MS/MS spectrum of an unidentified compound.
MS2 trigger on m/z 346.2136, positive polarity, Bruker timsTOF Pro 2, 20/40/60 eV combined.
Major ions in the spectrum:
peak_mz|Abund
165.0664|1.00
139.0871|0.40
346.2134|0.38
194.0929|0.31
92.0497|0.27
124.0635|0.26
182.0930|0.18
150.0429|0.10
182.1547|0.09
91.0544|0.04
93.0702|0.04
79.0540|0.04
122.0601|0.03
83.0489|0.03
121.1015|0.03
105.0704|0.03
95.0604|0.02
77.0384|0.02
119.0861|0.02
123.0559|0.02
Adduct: [M+H]+
Neutral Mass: 345.2052
Precursor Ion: C19H28N3O3+
Fragments: 194.0929 C9H12N3O2+; 165.0664 C8H9N2O2+; 139.0871 C7H11N2O+
Formula: C19H27N3O3
Rdbe: 8
Groups: methoxy, urea, pyridine
Name: N-(3-methoxy-6-methylpyridin-2-yl)-1-(oxan-4-yl)-2-azaspiro[3.3]heptane-2-carboxamide
Smiles: COc1ccc(C)nc1NC(=O)N1CC2(CCC2)C1C1CCOCC1
